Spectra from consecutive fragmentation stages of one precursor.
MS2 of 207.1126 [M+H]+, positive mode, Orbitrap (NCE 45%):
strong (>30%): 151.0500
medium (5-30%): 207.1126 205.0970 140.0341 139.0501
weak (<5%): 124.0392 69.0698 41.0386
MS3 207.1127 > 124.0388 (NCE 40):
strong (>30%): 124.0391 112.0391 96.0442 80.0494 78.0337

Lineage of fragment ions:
C11H15N2O2+ -(C5H9N)-> C6H6NO2+
Formula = C11H14N2O2
Smiles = c1(N2CCC(C)C2)cc(C(=O)O)ccn1
